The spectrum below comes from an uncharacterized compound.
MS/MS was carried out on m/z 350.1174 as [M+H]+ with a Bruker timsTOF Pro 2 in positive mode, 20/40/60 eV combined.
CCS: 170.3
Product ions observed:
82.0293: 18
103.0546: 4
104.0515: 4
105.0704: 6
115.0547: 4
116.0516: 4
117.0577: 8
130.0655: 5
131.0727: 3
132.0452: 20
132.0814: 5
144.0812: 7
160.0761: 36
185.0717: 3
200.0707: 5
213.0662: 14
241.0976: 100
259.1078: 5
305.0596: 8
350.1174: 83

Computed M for [M+H]+: 350.1174 - 1.0073 = 349.1101
Taking C16H19N3O4S from the 84 candidates at 10 ppm (+1.4 ppm error, RDBE 9).
Subformula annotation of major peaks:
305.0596 C14H13N2O4S+, loss of dimethylamine or ethylamine (C2H7N)
241.0976 C14H13N2O2+, loss of C2H7NO2S
213.0662 C12H9N2O2+, loss of C4H11NO2S
160.0761 C10H10NO+, loss of C6H10N2O3S
82.0293 C4H4NO+, loss of C12H16N2O3S
Fragment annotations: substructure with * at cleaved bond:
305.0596 *S(=O)(=O)c1ccc2c(c1)N(C(=O)c1cc(C)no1)CCC2
241.0976 *c1ccc2c(c1)N(C(=O)c1cc(C)no1)CCC2
160.0761 *C(=O)N1CCCc2ccc(*)cc21
82.0293 *c1cc(C)no1
Final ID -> Cc1cc(C(=O)N2CCCc3ccc(S(=O)(=O)N(C)C)cc32)on1 | C16H19N3O4S
